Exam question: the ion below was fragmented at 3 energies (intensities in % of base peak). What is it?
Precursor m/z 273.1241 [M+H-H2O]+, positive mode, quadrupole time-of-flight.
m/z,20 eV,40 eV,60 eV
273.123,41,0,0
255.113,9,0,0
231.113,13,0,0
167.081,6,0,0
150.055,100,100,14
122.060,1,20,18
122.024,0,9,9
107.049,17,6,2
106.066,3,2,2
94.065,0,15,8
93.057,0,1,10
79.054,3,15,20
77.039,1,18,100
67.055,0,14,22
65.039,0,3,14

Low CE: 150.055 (C8H8NO2+) most intense. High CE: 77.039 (C6H5+) most intense.
Q: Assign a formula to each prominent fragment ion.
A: 231.113 C13H15N2O2+; 150.055 C8H8NO2+; 122.060 C7H8NO+; 107.049 C7H7O+; 94.065 C6H8N+; 93.057 C6H7N+; 79.054 C6H7+; 77.039 C6H5+
Q: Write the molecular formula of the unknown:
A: C15H18N2O4
Q: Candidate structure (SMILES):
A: O=C(NC1CC1C1CC1C(=O)O)c1coc(C2CCC2)n1
